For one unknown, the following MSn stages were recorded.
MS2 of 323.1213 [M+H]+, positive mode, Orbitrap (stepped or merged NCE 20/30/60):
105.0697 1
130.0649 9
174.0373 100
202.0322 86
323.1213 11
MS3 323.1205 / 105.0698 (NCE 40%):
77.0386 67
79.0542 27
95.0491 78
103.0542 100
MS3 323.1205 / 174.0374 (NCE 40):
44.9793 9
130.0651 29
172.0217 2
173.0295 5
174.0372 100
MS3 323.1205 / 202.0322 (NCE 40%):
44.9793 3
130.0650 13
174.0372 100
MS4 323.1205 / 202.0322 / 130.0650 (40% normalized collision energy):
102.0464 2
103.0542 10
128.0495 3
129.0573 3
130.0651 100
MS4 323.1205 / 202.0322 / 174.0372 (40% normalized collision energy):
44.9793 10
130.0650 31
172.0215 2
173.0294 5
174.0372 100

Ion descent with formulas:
C19H19N2OS+, minus C11H10N2OS gives C8H9+
C19H19N2OS+, minus C9H11NO gives C10H8NS+
C19H19N2OS+, minus C8H11N gives C11H8NOS+, minus C2OS gives C9H8N+
C19H19N2OS+, minus C8H11N gives C11H8NOS+, minus CO gives C10H8NS+
Question: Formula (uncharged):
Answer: C19H18N2OS
Question: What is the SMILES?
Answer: Cc1cccc(C)c1NC(=O)CSc1cccc2cccnc12
